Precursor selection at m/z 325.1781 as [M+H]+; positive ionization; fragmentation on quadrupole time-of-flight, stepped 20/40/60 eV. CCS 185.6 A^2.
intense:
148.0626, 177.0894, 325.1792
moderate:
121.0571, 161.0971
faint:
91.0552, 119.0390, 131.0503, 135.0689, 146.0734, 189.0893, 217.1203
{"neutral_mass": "324.1699", "precursor_ion": "C17H21N6O+", "fragments": "177.0894 C7H9N6+; 161.0971 C11H13O+; 148.0626 C6H6N5+", "diagnostic_ions": "91.0552 = benzyl/tropylium", "formula": "C17H20N6O", "rdbe": "11", "groups": "methoxy; aniline nitrogen; benzene ring; pyrrolidine; pyrazole; pyrimidine", "smiles": "COc1ccc(C2CCN(c3nc(N)c4cnn(C)c4n3)C2)cc1"}
